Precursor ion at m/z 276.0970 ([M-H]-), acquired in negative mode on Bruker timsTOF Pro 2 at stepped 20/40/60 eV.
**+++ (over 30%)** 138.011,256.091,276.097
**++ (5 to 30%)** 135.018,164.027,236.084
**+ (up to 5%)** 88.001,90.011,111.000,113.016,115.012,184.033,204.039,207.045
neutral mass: 277.1038
neutral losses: FH (hydrogen fluoride) to 256.091
formula: C11H14F3N3O2
rdbe: 5
smiles: C1C(NC(=O)c2nc[nH]c2C(F)(F)F)CC1OCC
